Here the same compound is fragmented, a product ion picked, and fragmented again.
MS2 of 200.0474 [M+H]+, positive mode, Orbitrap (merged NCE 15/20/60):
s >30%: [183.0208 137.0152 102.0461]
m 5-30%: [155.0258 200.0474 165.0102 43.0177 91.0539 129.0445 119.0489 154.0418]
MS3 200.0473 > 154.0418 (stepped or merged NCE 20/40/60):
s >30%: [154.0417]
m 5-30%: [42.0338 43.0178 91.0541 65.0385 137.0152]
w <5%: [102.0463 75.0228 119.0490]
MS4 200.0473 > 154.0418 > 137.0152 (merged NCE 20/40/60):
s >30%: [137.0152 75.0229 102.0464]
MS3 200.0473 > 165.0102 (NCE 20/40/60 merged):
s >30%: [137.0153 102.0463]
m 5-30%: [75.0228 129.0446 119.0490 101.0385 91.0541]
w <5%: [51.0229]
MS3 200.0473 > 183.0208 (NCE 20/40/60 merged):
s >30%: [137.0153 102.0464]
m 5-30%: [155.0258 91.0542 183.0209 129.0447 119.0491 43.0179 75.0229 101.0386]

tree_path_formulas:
C9H11ClNO2+ -(CH2O2)-> C8H9ClN+ -(H3N)-> C8H6Cl+
C9H11ClNO2+ -(H5NO)-> C9H6ClO+
C9H11ClNO2+ -(H3N)-> C9H8ClO2+
{"formula": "C9H10ClNO2", "smiles": "CC(N)(C(=O)O)c1ccccc1Cl", "name": "2-Amino-2-(2-chlorophenyl)propanoic acid"}
